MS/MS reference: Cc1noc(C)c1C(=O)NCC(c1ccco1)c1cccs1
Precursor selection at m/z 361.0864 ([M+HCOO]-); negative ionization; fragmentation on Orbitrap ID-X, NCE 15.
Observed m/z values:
- dominant, above 30% of base peak: 44.9977 315.0808
- intermediate, 5-30%: 139.0507 163.0218
